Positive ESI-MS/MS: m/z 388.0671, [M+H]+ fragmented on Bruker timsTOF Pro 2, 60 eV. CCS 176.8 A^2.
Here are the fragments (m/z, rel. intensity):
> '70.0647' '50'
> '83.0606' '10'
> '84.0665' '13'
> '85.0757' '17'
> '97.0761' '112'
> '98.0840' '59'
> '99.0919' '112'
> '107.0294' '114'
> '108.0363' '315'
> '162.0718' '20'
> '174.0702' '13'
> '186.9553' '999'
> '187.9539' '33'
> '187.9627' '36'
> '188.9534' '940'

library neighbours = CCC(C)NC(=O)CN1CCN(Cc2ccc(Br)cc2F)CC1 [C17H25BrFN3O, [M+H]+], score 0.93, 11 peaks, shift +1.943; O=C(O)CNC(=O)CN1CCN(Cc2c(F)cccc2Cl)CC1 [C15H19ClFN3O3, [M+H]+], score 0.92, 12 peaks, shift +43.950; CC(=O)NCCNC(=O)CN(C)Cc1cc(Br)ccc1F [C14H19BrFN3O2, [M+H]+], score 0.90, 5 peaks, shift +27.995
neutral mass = 387.0594
formula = C15H19BrFN3O3
fragments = 186.9553 C7H5BrF+; 108.0363 C7H5F+; 107.0294 C7H4F+
smiles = O=C(O)CNC(=O)CN1CCN(Cc2ccc(Br)cc2F)CC1
